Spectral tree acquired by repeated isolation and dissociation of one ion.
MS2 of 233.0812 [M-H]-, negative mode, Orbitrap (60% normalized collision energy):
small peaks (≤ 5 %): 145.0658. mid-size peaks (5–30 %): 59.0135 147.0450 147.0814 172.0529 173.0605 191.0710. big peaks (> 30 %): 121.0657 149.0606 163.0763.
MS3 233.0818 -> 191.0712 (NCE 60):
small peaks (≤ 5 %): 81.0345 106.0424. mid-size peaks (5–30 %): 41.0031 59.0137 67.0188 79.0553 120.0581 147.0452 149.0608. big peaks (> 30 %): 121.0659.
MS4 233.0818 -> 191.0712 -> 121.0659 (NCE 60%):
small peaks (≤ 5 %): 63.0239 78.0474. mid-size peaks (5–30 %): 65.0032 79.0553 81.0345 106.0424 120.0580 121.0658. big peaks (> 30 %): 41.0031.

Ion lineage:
C13H13O4- -(C2H2O)-> C11H11O3- -(C3H2O2)-> C8H9O-
Empirical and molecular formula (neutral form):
C13H14O4
Structure, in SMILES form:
C1(O)CC(=O)c2c(cc(O)c(C(C)=O)c2C)C1
Known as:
GTRI-02
Genus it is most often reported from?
Streptomyces
